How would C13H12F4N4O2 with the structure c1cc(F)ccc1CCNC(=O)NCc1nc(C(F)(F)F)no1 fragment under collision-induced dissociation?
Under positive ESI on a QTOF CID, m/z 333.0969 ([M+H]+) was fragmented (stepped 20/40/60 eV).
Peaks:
>30%:
103.0544 [C8H7+] 123.0610 [C8H8F+] 168.0386 [C4H5F3N3O+]
5-30%:
77.0388 [C6H5+] 139.0120 [C3H2F3N2O+]
<5%:
119.0057 [C3HF2N2O+] 166.0672
Collision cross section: 162.8
